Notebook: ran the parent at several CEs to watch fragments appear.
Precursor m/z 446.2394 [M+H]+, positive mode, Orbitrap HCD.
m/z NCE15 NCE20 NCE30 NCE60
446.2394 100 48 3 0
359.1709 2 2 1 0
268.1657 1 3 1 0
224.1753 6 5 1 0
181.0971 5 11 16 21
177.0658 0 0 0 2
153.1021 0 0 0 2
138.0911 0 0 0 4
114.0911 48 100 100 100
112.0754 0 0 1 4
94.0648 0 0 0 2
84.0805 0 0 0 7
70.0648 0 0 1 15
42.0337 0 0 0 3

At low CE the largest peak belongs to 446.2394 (C22H32N5O5+); by high CE, 114.0911 (C6H12NO+) is largest.
{"formula": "C22H31N5O5", "smiles": "COc1ccc(-c2noc(N3CCC(C(=O)NCCN4CCOCC4)CC3)n2)cc1OC", "name": "1-[3-(3,4-DIMETHOXYPHENYL)-1,2,4-OXADIAZOL-5-YL]-N-[2-(MORPHOLIN-4-YL)ETHYL]PIPERIDINE-4-CARBOXAMIDE"}
